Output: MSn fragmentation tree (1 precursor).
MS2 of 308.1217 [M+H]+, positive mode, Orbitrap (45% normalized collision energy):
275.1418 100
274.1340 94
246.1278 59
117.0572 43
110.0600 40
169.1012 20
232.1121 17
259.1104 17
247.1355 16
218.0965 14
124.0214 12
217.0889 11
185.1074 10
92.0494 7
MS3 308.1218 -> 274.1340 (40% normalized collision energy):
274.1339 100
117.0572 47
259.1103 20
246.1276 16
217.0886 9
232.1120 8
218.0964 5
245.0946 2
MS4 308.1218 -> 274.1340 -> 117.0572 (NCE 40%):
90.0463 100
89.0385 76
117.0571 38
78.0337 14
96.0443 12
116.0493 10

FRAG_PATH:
C18H18N3S+ -(H2S)-> C18H16N3+
{"formula": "C18H17N3S", "smiles": "CCc1ccc(-c2ccc(SCc3ccccn3)nn2)cc1"}
